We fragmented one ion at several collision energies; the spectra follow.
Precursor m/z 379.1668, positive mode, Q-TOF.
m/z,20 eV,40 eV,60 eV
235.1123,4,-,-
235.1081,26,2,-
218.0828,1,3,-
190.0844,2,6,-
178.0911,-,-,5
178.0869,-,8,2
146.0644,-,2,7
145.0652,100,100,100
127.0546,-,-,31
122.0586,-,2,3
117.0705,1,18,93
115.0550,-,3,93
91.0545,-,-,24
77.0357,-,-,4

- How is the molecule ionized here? [M+H]+
- Which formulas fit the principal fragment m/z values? 235.1081 C12H15N2O3+, 145.0652 C10H9O+, 127.0546 C10H7+, 117.0705 C9H9+, 115.0550 C9H7+, 91.0545 C7H7+
- Assigned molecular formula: C22H22N2O4
- SMILES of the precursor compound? CC(NC(=O)COc1cccc(N2CCCC2=O)c1)c1cc2ccccc2o1
